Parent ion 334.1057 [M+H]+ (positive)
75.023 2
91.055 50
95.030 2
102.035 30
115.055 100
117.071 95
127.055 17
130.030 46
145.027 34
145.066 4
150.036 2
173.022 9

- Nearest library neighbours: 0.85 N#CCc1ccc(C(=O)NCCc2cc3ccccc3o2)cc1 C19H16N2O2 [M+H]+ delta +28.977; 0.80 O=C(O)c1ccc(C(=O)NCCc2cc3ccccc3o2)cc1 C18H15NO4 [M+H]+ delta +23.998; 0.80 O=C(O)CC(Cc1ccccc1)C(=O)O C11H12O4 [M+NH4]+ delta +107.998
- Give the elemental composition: C18H14F3NO2
- Main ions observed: 173.022 C8H4F3O+, 145.027 C7H4F3+
- Resolved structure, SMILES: c1ccc(C(=O)NCCc2cc3ccccc3o2)c(C(F)(F)F)c1
- MS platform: Bruker timsTOF Pro 2
- Collision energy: 60 eV
- CCS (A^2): 168.6
